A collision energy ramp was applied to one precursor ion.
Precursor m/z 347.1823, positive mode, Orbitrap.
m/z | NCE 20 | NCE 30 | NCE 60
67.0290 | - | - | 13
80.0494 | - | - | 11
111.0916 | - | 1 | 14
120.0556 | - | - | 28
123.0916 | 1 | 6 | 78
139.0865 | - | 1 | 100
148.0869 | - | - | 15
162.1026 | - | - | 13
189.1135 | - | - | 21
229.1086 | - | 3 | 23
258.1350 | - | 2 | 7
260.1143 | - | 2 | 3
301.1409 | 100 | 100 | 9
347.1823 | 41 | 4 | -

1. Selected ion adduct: [M+H]+
2. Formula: C16H22N6O3
3. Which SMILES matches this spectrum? CCOCCn1c(-n2nc(C)c(C)c2C)nc2c1c(=O)[nH]c(=O)n2C
